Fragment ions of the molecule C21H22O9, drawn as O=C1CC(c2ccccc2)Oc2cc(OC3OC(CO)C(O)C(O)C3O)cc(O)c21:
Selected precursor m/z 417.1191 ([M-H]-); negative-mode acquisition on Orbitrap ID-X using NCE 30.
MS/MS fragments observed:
255.0663 [1.00] = C15H11O4-, 279.0663 [0.09] = C17H11O4-, 297.0771 [0.08] = C17H13O5-
